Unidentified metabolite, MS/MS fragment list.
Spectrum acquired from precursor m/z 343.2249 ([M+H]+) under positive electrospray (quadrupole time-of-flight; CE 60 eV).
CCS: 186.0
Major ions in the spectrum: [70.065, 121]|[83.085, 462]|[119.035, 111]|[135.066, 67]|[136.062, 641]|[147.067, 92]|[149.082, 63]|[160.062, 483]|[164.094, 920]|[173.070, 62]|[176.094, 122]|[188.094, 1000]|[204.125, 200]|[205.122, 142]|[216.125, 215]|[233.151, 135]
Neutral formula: C18H26N6O
Putative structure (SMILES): CCn1cnc2c(NC3CCN(C(=O)C4CCCCC4)C3)ncnc21
